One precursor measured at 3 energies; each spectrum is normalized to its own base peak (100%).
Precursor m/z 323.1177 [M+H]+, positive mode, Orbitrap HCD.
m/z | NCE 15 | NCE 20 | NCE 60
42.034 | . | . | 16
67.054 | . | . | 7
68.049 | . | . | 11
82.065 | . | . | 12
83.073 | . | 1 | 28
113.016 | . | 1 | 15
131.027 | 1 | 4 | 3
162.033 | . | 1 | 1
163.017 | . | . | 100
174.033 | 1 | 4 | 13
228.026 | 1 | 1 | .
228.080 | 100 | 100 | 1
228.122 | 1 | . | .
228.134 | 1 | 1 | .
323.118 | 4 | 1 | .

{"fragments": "228.080 C9H14N3O2S+; 174.033 C5H8N3O2S+; 83.073 C5H9N+; 82.065 C5H8N+; 68.049 C4H6N+; 42.034 C2H4N+", "formula": "C14H18N4O3S", "smiles": "Cn1cnc(S(=O)(=O)N2CCCC(Oc3ccncc3)C2)c1"}
